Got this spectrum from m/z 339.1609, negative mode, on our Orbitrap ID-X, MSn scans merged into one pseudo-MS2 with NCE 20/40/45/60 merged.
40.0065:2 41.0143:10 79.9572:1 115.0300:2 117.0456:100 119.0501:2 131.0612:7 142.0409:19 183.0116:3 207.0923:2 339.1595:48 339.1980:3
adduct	[M-H]-
formula	C22H20N4
fragments	142.0409 C8H4N3-, 131.0612 C8H7N2-
class	Benzodiazines
name	DBeQ
smiles	c1ccc(CNc2nc(NCc3ccccc3)c3ccccc3n2)cc1
